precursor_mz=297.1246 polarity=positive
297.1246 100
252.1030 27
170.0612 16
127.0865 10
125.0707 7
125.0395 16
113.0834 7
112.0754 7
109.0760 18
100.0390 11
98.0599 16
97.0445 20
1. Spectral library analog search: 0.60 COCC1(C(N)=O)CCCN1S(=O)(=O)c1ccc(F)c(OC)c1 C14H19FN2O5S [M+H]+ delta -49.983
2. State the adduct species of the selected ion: [M+H]+
3. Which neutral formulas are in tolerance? C14H17FN2O4 (+0.3 ppm), C11H22Cl2N4O (+0.9 ppm), C14H23ClF2S (-1.3 ppm), C16H21ClO3 (-2.0 ppm), C17H16N2O3 (+4.2 ppm); 17 CHNOPSFCl formulas within 5 ppm
4. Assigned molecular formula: C14H17FN2O4
5. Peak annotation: 252.1030 C13H15FNO3+, 170.0612 C8H9FNO2+, 109.0760 C6H9N2+, 98.0599 C5H8NO+, 97.0445 C6H6F+
6. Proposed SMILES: NC(=O)C1(O)CCN(C(=O)COc2ccccc2F)CC1
7. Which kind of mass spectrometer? Orbitrap ID-X, MSn scans merged into one pseudo-MS2
8. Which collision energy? NCE 15/20/40/60 merged
